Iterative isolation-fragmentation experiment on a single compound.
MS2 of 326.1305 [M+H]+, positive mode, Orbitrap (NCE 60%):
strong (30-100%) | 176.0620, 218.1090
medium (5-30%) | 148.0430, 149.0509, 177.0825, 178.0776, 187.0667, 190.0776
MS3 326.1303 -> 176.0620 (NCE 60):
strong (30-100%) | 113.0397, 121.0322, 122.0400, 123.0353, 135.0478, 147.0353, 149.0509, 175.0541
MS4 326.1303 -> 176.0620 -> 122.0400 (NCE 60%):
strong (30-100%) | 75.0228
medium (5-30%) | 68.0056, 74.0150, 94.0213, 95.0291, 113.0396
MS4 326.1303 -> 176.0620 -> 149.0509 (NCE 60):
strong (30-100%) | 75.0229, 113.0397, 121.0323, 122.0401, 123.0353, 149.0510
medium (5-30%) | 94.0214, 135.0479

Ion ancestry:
C18H17FN3O2+ -(C9H10O2)-> C9H7FN3+ -(C2H2N2)-> C7H5FN+
C18H17FN3O2+ -(C9H10O2)-> C9H7FN3+ -(CHN)-> C8H6FN2+
Formula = C18H16FN3O2
Smiles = CN(CC1COc2ccccc2O1)c1ncnc2ccc(F)cc12
